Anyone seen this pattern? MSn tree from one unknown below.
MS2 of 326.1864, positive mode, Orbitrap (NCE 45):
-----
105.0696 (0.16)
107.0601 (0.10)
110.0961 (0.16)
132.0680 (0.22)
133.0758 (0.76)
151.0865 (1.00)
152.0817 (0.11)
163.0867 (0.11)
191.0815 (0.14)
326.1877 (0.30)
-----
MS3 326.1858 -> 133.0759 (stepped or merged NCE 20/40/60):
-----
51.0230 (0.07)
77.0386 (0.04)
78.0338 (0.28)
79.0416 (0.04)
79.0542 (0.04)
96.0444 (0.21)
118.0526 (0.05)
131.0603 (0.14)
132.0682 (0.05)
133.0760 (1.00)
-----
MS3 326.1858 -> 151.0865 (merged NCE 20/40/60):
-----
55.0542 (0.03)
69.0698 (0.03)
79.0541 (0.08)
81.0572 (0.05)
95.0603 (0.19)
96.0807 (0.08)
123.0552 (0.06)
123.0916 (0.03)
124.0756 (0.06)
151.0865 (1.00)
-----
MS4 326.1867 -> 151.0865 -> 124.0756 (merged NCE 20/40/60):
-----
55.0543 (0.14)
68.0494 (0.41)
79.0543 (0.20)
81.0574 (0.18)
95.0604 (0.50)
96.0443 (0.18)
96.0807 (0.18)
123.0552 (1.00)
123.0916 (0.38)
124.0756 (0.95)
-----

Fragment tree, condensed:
C19H24N3O2+ -(C11H15NO2)-> C8H9N2+
C19H24N3O2+ -(C11H13NO)-> C8H11N2O+ -(CHN)-> C7H10NO+
ADDUCT: [M+H]+
FORMULA: C19H23N3O2
SMILES: O=C(Cn1cnc2c(c1=O)CCCC2)NCCCc1ccccc1
